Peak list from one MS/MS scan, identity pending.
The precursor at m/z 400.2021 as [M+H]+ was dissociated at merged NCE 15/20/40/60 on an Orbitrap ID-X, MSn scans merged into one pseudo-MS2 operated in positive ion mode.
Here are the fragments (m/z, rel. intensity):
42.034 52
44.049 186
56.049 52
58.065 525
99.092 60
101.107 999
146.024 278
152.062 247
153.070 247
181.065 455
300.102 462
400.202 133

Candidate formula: C25H25N3O2
Can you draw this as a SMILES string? CN1CCN(C(=O)c2ccccc2NC(=O)c2ccc(-c3ccccc3)cc2)CC1
